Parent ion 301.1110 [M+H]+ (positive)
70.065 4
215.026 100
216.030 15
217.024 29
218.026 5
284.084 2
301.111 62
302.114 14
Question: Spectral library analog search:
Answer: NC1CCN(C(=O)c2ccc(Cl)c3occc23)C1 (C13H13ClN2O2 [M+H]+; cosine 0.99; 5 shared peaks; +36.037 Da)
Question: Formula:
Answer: C17H17ClN2O
Question: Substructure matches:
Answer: amide, primary amine, benzene ring, pyrrolidine, aryl chloride
Question: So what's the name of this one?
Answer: 1-{4-chloro-[1,1'-biphenyl]-3-carbonyl}pyrrolidin-3-amine
Question: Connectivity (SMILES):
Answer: NC1CCN(C(=O)c2cc(-c3ccccc3)ccc2Cl)C1
Question: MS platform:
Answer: Bruker timsTOF Pro 2
Question: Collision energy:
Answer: 20 eV
Question: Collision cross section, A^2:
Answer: 171.1
